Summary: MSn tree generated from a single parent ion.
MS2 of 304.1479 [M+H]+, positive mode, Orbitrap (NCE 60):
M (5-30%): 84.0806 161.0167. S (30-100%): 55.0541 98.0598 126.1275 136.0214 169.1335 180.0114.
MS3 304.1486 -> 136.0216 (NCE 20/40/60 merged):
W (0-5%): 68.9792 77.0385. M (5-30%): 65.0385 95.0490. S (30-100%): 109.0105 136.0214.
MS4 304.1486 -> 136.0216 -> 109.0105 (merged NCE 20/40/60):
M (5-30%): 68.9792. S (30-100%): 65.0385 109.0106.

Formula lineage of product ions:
C16H22N3OS+ -(C9H16N2O)-> C7H6NS+ -(CHN)-> C6H5S+
formula: C16H21N3OS
smiles: c12ccccc1sc(C(=O)NCCCCN1CCCC1)n2
